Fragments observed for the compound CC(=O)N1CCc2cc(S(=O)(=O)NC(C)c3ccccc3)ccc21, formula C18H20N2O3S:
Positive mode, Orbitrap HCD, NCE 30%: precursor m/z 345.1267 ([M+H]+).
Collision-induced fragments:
strong (>30%): 105.070 [C8H9+] 118.065 [C8H8N+] 119.073 [C8H9N+] 161.084 [C10H11NO+] 162.092 [C10H12NO+] 224.039 [C10H10NO3S+]
medium (5-30%): 134.060 [C8H8NO+] 160.076 [C10H10NO+] 176.095 241.065 345.128 [C18H21N2O3S+]
